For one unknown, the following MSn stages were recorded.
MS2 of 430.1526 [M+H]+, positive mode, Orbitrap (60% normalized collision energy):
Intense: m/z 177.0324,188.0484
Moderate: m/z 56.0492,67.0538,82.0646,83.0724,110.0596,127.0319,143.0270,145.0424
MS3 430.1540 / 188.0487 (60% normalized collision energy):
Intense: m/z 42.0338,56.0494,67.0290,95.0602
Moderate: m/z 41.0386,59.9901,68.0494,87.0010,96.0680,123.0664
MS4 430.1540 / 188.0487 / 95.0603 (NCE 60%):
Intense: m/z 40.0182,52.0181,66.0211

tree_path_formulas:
C20H24N5O4S+, minus C14H14N2O2 gives C6H10N3O2S+, minus CH3NO2S gives C5H7N2+
What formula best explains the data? C20H23N5O4S
Structure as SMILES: CCn1cnc(S(=O)(=O)N2CCC(C(=O)Nc3cccc(-c4ccno4)c3)CC2)c1
Identify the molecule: 1-[(1-ETHYL-1H-IMIDAZOL-4-YL)SULFONYL]-N-[3-(1,2-OXAZOL-5-YL)PHENYL]PIPERIDINE-4-CARBOXAMIDE
